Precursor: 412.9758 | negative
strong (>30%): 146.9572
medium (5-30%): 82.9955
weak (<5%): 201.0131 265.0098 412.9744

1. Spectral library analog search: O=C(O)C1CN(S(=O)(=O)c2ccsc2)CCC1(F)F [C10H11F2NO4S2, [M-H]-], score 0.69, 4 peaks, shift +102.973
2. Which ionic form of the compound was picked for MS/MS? [M-H]-
3. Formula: C15H14N2O4S4
4. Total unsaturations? 10
5. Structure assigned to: N-{2-methyl-6-[(2-thienylsulfonyl)amino]phenyl}-2-thiophenesulfonamide
6. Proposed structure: Cc1cccc(NS(=O)(=O)c2cccs2)c1NS(=O)(=O)c1cccs1
7. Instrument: Orbitrap ID-X
8. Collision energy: NCE 30
